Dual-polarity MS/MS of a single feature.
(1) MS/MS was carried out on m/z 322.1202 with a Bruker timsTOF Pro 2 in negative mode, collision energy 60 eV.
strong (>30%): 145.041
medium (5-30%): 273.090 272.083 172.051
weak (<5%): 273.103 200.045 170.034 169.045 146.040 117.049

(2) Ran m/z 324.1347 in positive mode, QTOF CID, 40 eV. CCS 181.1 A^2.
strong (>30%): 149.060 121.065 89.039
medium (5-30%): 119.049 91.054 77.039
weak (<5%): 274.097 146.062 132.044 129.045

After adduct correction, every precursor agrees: 323.1275 from 322.1202 as [M-H]-, 323.1274 from 324.1347 as [M+H]+.
Q: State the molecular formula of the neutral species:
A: C18H17N3O3
Q: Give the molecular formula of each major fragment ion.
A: from the [M+H]+ precursor, 149.060 C9H9O2+; 121.065 C8H9O+; 119.049 C8H7O+; 91.054 C7H7+; 89.039 C7H5+
Q: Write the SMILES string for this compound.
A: COCc1cccc(C(=O)NCc2nc3ccccc3c(=O)[nH]2)c1
